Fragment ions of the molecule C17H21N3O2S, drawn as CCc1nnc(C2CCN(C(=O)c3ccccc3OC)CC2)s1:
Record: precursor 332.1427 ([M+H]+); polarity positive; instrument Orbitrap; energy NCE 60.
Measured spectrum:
30-100%: m/z 135.0437 [C8H7O2+]
5-30%: m/z 79.0539 [C6H7+],91.0538 [C7H7+],95.0488 [C6H7O+]
0-5%: m/z 77.0382 [C6H5+],105.0442
